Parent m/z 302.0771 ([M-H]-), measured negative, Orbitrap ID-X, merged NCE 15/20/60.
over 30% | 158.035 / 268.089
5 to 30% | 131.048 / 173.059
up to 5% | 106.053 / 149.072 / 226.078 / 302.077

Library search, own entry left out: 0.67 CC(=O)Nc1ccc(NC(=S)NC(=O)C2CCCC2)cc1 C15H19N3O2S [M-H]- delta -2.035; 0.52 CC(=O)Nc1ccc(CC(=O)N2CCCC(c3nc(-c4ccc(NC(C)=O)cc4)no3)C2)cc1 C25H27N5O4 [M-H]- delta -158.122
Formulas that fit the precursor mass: C15H14FN3OS (+0.7 ppm), C9H14ClN7O3 (-1.0 ppm), C13H19FNO2PS (-4.7 ppm), C9H17Cl2F2N5 (+4.8 ppm); 20 CHNOPSFCl formulas within 5 ppm
Best-fit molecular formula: C15H14FN3OS
Elucidated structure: CC(=O)Nc1ccc(NC(=S)Nc2ccc(F)cc2)cc1
